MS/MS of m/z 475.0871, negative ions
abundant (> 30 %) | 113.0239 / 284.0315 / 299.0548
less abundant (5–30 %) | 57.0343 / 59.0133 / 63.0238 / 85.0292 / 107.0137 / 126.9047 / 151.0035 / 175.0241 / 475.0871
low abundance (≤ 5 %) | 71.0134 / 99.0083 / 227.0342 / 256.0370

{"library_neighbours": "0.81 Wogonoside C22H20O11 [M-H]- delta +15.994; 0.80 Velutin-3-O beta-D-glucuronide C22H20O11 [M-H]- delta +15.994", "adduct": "[M-H]-", "formula": "C22H20O12", "precursor_ion": "C22H19O12-", "diagnostic_ions": "175.0241 = glucuronate minus water, 151.0035 = flavonoid A-ring RDA ion (1,3A-), 113.0239 = hexuronic-acid or hexose ring fragment, 59.0133 = acetate or sugar cross-ring ion", "class": "Flavonoids / Flavonoid glycosides", "smiles": "COc1ccc(-c2cc(=O)c3c(O)cc(OC4OC(C(=O)O)C(O)C(O)C4O)cc3o2)cc1O", "name": "DiosMetin 7-O-beta-D-Glucuronide", "instrument": "Orbitrap ID-X, MSn scans merged into one pseudo-MS2", "collision_energy": "merged NCE 20/30/40/60"}
